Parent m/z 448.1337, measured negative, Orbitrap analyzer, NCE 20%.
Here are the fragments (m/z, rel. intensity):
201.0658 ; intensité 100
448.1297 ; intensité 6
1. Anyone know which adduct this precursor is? [M-H]-
2. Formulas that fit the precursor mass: C24H23N3O4S (+0.1 ppm), C12H23F3N7O6P (+2.3 ppm), C17H20F5N7S (-2.5 ppm); 119 CHNOPSFCl formulas within 5 ppm
3. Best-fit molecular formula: C24H23N3O4S
4. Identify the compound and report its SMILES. c1(C(=O)Nc2sc3c(c2C(=O)NC)CCN(C(=O)OC)C3)ccc(-c2ccccc2)cc1
